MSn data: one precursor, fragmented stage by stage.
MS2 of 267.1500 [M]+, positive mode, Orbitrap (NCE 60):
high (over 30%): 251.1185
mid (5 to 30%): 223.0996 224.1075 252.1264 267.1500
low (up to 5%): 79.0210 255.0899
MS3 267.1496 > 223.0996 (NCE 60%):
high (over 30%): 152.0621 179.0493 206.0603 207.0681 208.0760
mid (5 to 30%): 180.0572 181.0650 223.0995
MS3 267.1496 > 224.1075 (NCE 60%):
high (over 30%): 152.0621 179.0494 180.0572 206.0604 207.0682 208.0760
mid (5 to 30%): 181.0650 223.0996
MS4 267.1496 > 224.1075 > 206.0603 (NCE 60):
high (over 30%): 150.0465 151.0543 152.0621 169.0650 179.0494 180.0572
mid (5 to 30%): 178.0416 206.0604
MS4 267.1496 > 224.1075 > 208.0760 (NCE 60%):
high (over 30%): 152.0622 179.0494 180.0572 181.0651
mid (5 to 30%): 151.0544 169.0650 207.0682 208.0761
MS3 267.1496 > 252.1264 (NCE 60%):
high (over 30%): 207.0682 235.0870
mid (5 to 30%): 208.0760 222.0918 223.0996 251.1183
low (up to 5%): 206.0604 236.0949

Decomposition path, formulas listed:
C17H19N2O+ -(C2H6N)-> C15H13NO+
C17H19N2O+ -(C2H5N)-> C15H14NO+ -(CH6)-> C14H8NO+
C17H19N2O+ -(C2H5N)-> C15H14NO+ -(CH4)-> C14H10NO+
C17H19N2O+ -(CH3)-> C16H16N2O+
What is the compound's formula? C17H19N2O+. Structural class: Organoheterocyclic compounds > Benzopyrans > 1-benzopyrans. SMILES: CN(C)c1ccc2cc3ccc(=[N+](C)C)cc-3oc2c1. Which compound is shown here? 3,6-bis(dimethylamino)xanthylium.
